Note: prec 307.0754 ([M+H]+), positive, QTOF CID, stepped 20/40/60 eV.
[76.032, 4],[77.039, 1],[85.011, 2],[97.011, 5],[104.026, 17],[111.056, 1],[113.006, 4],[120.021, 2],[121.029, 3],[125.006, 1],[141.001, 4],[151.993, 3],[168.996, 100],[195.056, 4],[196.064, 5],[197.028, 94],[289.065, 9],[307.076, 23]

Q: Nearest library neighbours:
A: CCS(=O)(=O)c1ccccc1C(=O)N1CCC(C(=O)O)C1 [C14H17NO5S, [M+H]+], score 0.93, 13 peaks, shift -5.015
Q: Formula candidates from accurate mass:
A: C9H17F3N2O2S2 (-0.8 ppm), C14H14N2O4S (+2.3 ppm), C11H18ClF3O2S (+4.3 ppm), C11H18N2O4S2 (-8.7 ppm); 70 CHNOPSFCl formulas within 10 ppm
Q: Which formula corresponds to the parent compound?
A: C14H14N2O4S
Q: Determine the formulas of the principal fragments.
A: 289.065 C14H13N2O3S+, 197.028 C9H9O3S+, 168.996 C7H5O3S+, 104.026 C7H4O+, 97.011 C5H5S+
Q: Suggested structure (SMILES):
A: CCS(=O)(=O)c1ccccc1C(=O)Nc1cnccc1O
